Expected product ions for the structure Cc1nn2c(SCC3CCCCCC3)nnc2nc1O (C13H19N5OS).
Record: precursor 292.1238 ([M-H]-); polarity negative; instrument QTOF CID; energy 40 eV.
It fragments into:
add_peak(251.0968, 13) <C11H15N4OS->
add_peak(181.0061, 37) <C5H3N5OS->
add_peak(139.9795, 100)
add_peak(97.9805, 3)
add_peak(83.9781, 3)
